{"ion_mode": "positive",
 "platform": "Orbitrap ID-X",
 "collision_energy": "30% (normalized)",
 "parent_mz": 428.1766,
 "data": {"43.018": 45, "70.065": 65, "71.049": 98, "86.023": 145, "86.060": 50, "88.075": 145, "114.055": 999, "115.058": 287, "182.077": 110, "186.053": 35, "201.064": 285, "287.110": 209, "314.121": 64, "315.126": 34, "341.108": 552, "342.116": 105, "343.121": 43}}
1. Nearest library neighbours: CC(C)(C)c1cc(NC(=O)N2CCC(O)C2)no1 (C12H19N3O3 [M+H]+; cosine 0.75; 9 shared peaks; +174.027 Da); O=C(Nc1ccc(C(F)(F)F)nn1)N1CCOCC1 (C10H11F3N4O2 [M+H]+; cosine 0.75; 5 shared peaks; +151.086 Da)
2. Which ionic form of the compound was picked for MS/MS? [M]+
3. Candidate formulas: C21H22F2N6O2 (-0.2 ppm), C17H27F3N2O7 (+0.3 ppm), C13H26F2N8O4S (+1.3 ppm), C17H30ClF5O4 (+4.4 ppm), C14H27F3N8S2 (+4.5 ppm); 85 CHNOPSFCl formulas within 5 ppm
4. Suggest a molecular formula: C21H22F2N6O2
5. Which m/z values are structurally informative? 70.065 = pyrrolinium (proline/pyrrolidine immonium)
6. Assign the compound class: Pyrrolidines / Phenylpyrrolidines
7. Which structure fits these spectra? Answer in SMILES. O=C(Nc1cnn2ccc(N3CCCC3c3cc(F)ccc3F)nc12)N1CCC(O)C1
8. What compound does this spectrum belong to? Larotrectinib
